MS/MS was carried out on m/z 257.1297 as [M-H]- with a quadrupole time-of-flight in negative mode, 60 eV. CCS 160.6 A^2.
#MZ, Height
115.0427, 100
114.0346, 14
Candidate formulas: C6H20FN6O2P (+0.1 ppm), C15H18N2O2 (+0.6 ppm), C12H22ClF3 (+3.0 ppm), C10H21F3N2S (-3.0 ppm), C14H23ClO2 (-6.5 ppm); 13 CHNOPSFCl formulas within 10 ppm. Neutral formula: C15H18N2O2. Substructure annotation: amide, benzene ring, indole, morpholine. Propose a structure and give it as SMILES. CC1OCCN(C(=O)c2cccc3[nH]ccc23)C1C.
